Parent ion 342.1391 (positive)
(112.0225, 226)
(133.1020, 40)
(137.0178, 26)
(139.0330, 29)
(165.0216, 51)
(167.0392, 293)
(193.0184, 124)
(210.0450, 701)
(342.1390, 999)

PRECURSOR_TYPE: [M+H]+
Which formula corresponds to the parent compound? C17H19N5OS
Which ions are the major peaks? 210.0450 C7H8N5OS+, 193.0184 C7H5N4OS+, 167.0392 C6H7N4S+, 133.1020 C10H13+
Interpret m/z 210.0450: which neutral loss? C10H12
Which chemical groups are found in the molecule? amide; benzene ring; thiazole
Annotation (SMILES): Cc1ccc(C)c(C(C)NC(=O)c2sc(-c3nnc[nH]3)nc2C)c1
Instrument: Bruker timsTOF Pro 2
Energy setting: 20/40/60 eV combined
CCS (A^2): 189.8
